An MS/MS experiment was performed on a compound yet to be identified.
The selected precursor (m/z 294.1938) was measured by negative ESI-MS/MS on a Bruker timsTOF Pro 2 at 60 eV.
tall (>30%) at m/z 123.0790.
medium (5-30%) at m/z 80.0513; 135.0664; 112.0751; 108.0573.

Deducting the [M-H]- adduct from the precursor gives 294.1938 + 1.0073 = 295.2011 Da.
Note: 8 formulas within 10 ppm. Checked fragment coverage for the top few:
C14H25N5O2 +0.9 ppm, 100%
C11H26FN5O3 -3.0 ppm, 89%
C12H30N3O3P -4.7 ppm, 79%
C12H24F3N5 +9.1 ppm, 81%
Taking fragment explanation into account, C14H25N5O2 ranks highest (+0.9 ppm; RDBE 5).
Going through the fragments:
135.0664 C6H7N4-, loss of C8H17NO2
112.0751 C6H10NO-, loss of C8H14N4O
108.0573 C5H6N3-, loss of C9H18N2O2
80.0513 C5H6N-, loss of C9H18N4O2
Substructure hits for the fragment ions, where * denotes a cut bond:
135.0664 *N(*)Cc1n[nH]c(C(C)C)n1
112.0751 *N1CCCC1(*)COC
108.0573 *c1n[nH]c(C(C)C)n1
Result: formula C14H25N5O2, SMILES CC(C)c1nc(CN2CCCC2(COC)C(=O)NC)n[nH]1
